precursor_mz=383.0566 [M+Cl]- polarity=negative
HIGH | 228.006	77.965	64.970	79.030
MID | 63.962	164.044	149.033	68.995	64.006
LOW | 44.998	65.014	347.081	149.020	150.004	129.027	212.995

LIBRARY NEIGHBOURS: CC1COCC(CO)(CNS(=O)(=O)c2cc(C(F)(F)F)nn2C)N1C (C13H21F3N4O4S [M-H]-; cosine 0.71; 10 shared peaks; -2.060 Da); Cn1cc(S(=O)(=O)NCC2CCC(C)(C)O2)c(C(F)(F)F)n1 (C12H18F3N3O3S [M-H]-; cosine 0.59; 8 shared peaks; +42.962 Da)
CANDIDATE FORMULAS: C13H15F3N4O2S (+1.2 ppm), C16H17FN4S2 (-1.9 ppm), C15H21FO4S2 (+1.9 ppm), C18H18ClFN2S (+2.5 ppm); 50 CHNOPSFCl formulas within 5 ppm
FORMULA: C13H15F3N4O2S
RDBE: 7
SMILES: Cn1nc(C(F)(F)F)cc1S(=O)(=O)NCCCc1ccccn1
INSTRUMENT: Orbitrap ID-X
COLLISION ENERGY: 60% (normalized)
